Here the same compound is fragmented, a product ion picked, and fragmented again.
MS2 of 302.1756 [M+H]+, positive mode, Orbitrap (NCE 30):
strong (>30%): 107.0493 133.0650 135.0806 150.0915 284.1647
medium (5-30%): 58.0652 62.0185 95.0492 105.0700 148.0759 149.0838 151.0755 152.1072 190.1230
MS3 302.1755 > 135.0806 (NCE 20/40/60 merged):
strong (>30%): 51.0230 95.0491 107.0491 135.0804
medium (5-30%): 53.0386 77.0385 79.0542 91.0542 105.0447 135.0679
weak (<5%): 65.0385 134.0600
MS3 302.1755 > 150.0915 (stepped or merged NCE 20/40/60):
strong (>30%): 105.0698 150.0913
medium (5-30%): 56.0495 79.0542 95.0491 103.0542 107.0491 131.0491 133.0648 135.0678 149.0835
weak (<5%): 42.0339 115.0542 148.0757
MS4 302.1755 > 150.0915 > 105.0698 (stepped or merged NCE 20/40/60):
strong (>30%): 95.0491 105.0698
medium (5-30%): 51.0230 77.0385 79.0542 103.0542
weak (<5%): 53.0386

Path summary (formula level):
C18H24NO3+ -(C9H13NO2)-> C9H11O+
C18H24NO3+ -(C9H12O2)-> C9H12NO+ -(CH3NO)-> C8H9+
- Formula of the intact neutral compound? C18H23NO3
- Suggested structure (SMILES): CC(COc1ccccc1)NC(C)C(O)c1ccc(O)cc1
- Give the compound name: isoxsuprine
